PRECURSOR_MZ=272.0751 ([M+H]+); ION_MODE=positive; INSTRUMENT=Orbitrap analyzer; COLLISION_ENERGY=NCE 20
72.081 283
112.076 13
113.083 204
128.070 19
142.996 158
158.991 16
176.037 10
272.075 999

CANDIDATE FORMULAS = C12H14FNO3S (-0.1 ppm), C9H12F3NO5 (+3.9 ppm), C15H13NO2S (+4.1 ppm); 12 CHNOPSFCl formulas within 5 ppm
FORMULA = C12H14FNO3S
GROUPS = amide; sulfone; benzene ring; pyrrolidine; aryl fluoride
SMILES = C(=O)(CS(=O)(=O)c1ccc(F)cc1)N1CCCC1
NAME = 2-(4-fluorobenzenesulfonyl)-1-(pyrrolidin-1-yl)ethan-1-one
